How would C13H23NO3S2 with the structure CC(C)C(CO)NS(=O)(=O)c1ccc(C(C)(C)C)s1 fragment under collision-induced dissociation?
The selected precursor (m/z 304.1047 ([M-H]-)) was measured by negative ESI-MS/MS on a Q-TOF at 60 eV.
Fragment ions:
{77.966(311) <NO2S->; 81.988(23) <C4H2S->; 123.027(24) <C7H7S->; 139.059(999) <C8H11S->; 202.000(55) <C7H8NO2S2->; 218.032(50) <C8H12NO2S2->}
Ion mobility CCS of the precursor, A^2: 172.8
